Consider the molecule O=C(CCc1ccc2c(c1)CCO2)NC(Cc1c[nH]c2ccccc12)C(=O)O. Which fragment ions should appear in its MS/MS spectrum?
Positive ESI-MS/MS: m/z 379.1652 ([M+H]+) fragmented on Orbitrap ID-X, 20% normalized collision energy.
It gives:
m/z,интенсивность [%]
90.0547,3
130.0651,5
133.0647,16
159.0916,32
187.0866,3
188.0707,77
205.0973,100
219.1131,3
245.0925,2
333.1600,15
379.1662,3
